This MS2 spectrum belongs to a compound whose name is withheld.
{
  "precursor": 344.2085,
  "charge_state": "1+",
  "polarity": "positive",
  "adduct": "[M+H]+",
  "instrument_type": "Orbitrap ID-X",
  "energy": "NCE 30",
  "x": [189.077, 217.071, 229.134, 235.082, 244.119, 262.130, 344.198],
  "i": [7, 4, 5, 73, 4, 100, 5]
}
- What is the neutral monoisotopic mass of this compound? 343.2008
- What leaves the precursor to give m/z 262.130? C6H10
- From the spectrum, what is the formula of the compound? C18H25N5O2
- Functional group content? amide; pyrazole; pyrimidine
- Any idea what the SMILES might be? CCN(C(=O)c1cc(=O)n(-c2nc(C)cc(C)n2)[nH]1)C1CCCCC1
